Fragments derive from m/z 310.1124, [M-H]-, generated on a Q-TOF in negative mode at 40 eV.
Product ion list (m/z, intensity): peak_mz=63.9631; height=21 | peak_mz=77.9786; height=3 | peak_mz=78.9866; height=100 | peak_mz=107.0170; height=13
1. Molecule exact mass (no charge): 311.1191
2. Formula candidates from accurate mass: C15H21NO4S (+1.8 ppm), C18H18ClN3 (+2.4 ppm), C16H14FN5O (+4.6 ppm), C15H18FNO5 (+8.9 ppm); 35 CHNOPSFCl formulas within 10 ppm
3. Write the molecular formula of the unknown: C15H21NO4S
4. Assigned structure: CCS(=O)(=O)CC(=O)NCC1CCOC1c1ccccc1
